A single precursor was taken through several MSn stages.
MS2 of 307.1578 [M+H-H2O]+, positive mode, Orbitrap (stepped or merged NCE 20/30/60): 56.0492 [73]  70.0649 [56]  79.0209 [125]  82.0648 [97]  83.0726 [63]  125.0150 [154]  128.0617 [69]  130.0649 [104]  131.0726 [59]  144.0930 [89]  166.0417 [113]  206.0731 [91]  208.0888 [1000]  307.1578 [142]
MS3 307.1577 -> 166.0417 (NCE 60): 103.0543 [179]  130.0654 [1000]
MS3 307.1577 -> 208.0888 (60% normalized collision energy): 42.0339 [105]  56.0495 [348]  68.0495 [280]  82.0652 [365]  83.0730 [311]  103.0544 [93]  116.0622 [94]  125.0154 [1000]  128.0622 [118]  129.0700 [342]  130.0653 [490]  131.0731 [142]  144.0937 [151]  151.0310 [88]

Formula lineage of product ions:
C17H24ClN2O+ -(C8H15NO)-> C9H9ClN+
C17H24ClN2O+ -(C5H9NO)-> C12H15ClN+
Formula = C17H25ClN2O2
Smiles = C1CN(C(=O)NCC(C)C)CCC1C(O)c1ccc(Cl)cc1
